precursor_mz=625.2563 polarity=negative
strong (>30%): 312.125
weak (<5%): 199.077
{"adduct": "[2M-H]-", "formula": "C18H19NO4", "fragments": "312.125 C18H18NO4-", "rdbe": "10", "groups": "carboxylic acid; amide; benzene ring; morpholine", "smiles": "O=C(O)C1COCCN1C(=O)CCc1ccc2ccccc2c1", "name": "4-[3-(naphthalen-2-yl)propanoyl]morpholine-3-carboxylic acid", "instrument": "Bruker timsTOF Pro 2", "collision_energy": "20 eV", "ccs": "238.9"}
